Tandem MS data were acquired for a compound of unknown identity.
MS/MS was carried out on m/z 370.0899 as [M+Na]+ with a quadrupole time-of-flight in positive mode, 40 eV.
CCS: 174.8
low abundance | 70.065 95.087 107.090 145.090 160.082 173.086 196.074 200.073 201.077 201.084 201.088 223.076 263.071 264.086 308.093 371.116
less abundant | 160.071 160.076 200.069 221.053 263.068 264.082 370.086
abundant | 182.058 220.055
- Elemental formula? C15H19F2NO4S
- Write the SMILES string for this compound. CC(C)S(=O)(=O)CC(=O)N1CCCc2cccc(OC(F)F)c21
